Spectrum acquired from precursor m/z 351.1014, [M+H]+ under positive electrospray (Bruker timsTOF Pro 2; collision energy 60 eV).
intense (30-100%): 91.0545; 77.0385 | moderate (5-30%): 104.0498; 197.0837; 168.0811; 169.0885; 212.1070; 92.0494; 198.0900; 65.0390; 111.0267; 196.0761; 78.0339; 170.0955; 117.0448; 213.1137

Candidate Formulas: C15H16FN4O3P (-0.8 ppm), C16H18N2O5S (+1.4 ppm), C17H19FN2OS2 (+5.3 ppm), C11H16F2N6O3S (-9.0 ppm), C11H22ClF2N2O4P (-9.3 ppm); 114 CHNOPSFCl formulas within 10 ppm
Formula: C16H18N2O5S
Precursor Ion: C16H19N2O5S+
Diagnostic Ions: 77.0385 = phenyl
Groups: carboxylic acid; methoxy; sulfonamide; benzene ring; pyridine
Smiles: C(CNS(=O)(=O)c1cc(C)ccc1OC)c1cccc(C(=O)O)n1
Name: 6-[2-(2-methoxy-5-methylbenzenesulfonamido)ethyl]pyridine-2-carboxylic acid
